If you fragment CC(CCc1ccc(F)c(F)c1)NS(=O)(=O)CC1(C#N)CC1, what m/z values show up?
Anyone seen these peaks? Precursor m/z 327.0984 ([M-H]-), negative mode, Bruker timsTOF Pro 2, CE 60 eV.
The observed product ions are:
strong (>30%): 64.970 [HO2S-] 113.020 [C6H3F2-]
medium (5-30%): 63.962 [O2S-] 78.973 [HNO2S-] 93.014 [C6H2F-] 105.996 [C2H4NO2S-] 127.035 141.052 [C8H7F2-] 167.067
weak (<5%): 73.007 [C6H-] 79.982 [H2NO2S-] 132.012 [C4H6NO2S-]
